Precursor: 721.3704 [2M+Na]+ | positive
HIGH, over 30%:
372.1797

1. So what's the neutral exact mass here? 349.1903
2. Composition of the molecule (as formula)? C20H23N5O
3. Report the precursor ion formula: C40H46N10NaO2+
4. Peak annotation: 372.1797 C20H23N5NaO+
5. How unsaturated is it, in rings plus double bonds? 12
6. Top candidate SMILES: Cc1cc(C)n(C(C)C(=O)N2CC(n3cccn3)Cc3ccccc32)n1
7. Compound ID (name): 2-(3,5-dimethyl-1H-pyrazol-1-yl)-1-[3-(1H-pyrazol-1-yl)-1,2,3,4-tetrahydroquinolin-1-yl]propan-1-one
8. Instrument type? Bruker timsTOF Pro 2
9. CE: 40 eV
10. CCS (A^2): 259.9
